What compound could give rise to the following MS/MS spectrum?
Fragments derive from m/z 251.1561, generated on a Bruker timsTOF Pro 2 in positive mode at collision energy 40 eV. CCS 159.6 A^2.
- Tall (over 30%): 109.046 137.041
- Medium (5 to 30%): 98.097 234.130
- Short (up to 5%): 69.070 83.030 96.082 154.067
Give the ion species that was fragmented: [M+H]+. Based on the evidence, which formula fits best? C14H19FN2O. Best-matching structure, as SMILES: Cc1ccc(C(=O)NC2CNCCC2C)cc1F.
